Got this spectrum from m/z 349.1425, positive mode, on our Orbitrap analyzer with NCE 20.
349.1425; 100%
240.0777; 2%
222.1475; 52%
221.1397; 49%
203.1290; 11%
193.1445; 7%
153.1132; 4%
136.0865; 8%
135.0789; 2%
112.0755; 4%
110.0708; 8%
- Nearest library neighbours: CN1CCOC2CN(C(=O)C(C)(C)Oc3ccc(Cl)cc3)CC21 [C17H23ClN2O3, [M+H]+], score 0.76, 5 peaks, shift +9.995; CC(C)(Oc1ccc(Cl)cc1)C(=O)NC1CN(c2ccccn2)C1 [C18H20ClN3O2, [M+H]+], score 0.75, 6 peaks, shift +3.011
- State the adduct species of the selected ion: [M+H]+
- Formula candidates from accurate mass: C17H21ClN4O2 (-0.2 ppm), C13H19F3N6S (+2.4 ppm), C13H22FN4O4P (-3.0 ppm), C11H21F4N4O2P (+4.0 ppm), C15H26ClN2O3P (-5.0 ppm); 41 CHNOPSFCl formulas within 5 ppm
- Write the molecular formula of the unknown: C17H21ClN4O2
- What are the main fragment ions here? 222.1475 C11H18N4O+, 221.1397 C11H17N4O+, 203.1290 C11H15N4+, 136.0865 C7H10N3+, 110.0708 C5H8N3+
- Which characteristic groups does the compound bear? amide, benzene ring, aryl chloride
- Proposed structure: Cc1ccc(NCCNC(=O)C(C)(C)Oc2ccc(Cl)cc2)nn1
